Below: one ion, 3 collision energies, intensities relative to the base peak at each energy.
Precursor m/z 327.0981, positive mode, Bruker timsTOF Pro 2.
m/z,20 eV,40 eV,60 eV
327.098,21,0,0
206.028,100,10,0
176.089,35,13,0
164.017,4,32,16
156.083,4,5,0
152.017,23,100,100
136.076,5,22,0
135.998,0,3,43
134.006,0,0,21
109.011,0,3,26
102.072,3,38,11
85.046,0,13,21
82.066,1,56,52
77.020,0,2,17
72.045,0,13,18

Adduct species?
[M+H]+
Main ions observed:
206.028 C10H8NO2S+, 176.089 C8H12F2NO+, 136.076 C8H10NO+, 134.006 C7H4NS+, 102.072 C5H9FN+, 85.046 C5H6F+, 82.066 C5H8N+, 77.020 C3H3F2+
Assigned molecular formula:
C15H16F2N2O2S
What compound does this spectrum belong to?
N-(3,3-difluoro-1-methylcyclobutyl)-3-(3-oxo-2,3-dihydro-1,2-benzothiazol-2-yl)propanamide
Tentative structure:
CC1(NC(=O)CCn2sc3ccccc3c2=O)CC(F)(F)C1
